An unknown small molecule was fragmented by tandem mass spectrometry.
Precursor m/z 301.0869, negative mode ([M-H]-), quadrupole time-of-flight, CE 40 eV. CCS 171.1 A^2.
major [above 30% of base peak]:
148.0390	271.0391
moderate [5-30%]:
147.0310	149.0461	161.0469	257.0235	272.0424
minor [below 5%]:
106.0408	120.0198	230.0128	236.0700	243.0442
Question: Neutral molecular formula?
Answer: C15H15ClN4O
Question: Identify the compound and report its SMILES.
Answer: CCC(Nc1ncnc2onc(C)c12)c1ccc(Cl)cc1
